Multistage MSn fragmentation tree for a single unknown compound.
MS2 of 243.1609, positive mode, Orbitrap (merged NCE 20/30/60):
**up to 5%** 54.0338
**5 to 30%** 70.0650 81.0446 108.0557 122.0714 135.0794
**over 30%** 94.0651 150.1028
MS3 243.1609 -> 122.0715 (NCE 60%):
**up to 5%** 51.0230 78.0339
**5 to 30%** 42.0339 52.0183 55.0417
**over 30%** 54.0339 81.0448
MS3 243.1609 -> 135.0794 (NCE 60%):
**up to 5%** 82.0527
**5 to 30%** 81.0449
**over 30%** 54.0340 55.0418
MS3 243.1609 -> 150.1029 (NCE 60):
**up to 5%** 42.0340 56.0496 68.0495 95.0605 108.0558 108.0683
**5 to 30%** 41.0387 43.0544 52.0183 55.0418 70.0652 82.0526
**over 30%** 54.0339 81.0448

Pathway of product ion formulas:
C14H19N4+ -(C8H11N)-> C6H8N3+
C14H19N4+ -(C7H10N)-> C7H9N3+
C14H19N4+ -(C6H7N)-> C8H12N3+
How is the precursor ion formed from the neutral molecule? [M]+
Molecular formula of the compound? C14H19N4+
Inferred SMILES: CCCc1ncc(C[n+]2ccccc2C)c(N)n1
Can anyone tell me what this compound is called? amprolium
